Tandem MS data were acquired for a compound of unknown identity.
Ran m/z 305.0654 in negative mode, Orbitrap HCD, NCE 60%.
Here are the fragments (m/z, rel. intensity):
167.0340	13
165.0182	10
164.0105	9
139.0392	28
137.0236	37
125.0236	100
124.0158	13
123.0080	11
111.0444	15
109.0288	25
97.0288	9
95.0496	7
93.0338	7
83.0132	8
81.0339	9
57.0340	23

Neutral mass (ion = [M-H]-): 305.0654 + 1.0073 = 306.0727 Da.
Accurate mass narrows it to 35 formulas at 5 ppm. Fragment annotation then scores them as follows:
C9H15N4O6P -0.8 ppm, 100%
C13H13F3O5 +3.8 ppm, 100%
C15H14O7 -4.2 ppm, 100%
C11H10N6O5 +4.6 ppm, 100%
Rather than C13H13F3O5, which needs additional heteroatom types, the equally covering C15H14O7 is selected (-4.2 ppm, RDBE 9).
Assigned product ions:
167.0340 C8H7O4-, loss of C7H6O3
139.0392 C7H7O3-, loss of C8H6O4
137.0236 C7H5O3-, loss of C8H8O4
125.0236 C6H5O3-, loss of C9H8O4
124.0158 C6H4O3-, loss of C9H9O4
123.0080 C6H3O3-, loss of C9H10O4
111.0444 C6H7O2-, loss of C9H6O5
109.0288 C6H5O2-, loss of C9H8O5
57.0340 C3H5O-, loss of C12H8O6
Portions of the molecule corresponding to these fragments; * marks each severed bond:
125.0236 *c1cc(O)c(O)c(O)c1
124.0158 *c1cc(O)c(O)c(O)c1
123.0080 *c1cc(O)c(O)c(O)c1
Biosynthetic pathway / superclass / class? Shikimates and Phenylpropanoids > Flavonoids > Flavan-3-ols
Has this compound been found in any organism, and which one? Camellia sinensis, Vitis vinifera and 151 more
The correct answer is (+)-Gallocatechin, C15H14O7, SMILES Oc1cc(O)c2c(c1)OC(c1cc(O)c(O)c(O)c1)C(O)C2.
